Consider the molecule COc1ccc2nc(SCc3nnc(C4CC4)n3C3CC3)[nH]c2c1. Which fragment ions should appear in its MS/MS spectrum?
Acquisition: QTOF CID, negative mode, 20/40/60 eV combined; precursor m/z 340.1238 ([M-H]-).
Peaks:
intense (30-100%)	162.9973 [C7H3N2OS-]	340.1235 [C17H18N5OS-]	178.0209
moderate (5-30%)	119.0255
faint (0-5%)	325.0994 [C16H15N5OS-]
